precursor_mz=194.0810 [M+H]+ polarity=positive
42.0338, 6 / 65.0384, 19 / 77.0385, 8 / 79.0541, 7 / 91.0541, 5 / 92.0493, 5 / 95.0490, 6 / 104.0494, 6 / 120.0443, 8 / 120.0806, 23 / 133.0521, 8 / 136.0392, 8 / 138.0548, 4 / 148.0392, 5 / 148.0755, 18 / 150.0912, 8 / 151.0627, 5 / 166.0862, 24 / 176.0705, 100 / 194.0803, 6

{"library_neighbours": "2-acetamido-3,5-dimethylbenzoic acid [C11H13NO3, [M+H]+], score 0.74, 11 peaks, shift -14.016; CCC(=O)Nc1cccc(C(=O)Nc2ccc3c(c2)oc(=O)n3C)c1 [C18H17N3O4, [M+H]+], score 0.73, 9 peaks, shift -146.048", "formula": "C10H11NO3", "fragments": "176.0705 C10H10NO2+, 166.0862 C9H12NO2+, 148.0755 C9H10NO+, 120.0806 C8H10N+, 65.0384 C5H5+", "diagnostic_ions": "77.0385 = phenyl", "smiles": "CN1CCOc2c(C(=O)O)cccc21", "instrument": "Orbitrap ID-X, MSn scans merged into one pseudo-MS2", "collision_energy": "stepped or merged NCE 20/30/40/60"}
